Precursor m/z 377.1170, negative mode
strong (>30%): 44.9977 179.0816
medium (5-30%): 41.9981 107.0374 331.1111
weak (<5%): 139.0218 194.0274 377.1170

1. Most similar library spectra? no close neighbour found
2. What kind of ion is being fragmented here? [M+HCOO]-
3. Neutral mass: 332.1195
4. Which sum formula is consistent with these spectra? C17H20N2O3S
5. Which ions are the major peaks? 331.1111 C17H19N2O3S-, 179.0816 C9H11N2O2-, 139.0218 C7H7OS-, 107.0374 C6H5NO-, 41.9981 CNO-
6. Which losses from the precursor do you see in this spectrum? CH2O2 (formic acid from the adduct) to 331.1111
7. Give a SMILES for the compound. CCOc1ccc(NC(=O)NCCc2ccc(C(C)=O)s2)cc1
8. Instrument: Orbitrap ID-X
9. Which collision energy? NCE 15/20/60 merged
